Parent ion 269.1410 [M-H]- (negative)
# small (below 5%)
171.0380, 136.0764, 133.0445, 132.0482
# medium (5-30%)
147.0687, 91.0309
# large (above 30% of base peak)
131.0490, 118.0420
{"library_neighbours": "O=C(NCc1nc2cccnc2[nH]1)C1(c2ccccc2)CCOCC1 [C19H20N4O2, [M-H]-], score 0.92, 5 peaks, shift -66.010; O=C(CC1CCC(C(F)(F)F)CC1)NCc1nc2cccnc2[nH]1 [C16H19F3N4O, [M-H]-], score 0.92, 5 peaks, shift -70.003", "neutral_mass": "270.1481", "formula": "C15H18N4O", "fragments": "147.0687 C7H7N4-, 118.0420 C6H4N3-", "smiles": "O=C(NCc1nc2cccnc2[nH]1)C1CC12CCCC2", "instrument": "Bruker timsTOF Pro 2", "collision_energy": "60 eV", "ccs": "171.2"}
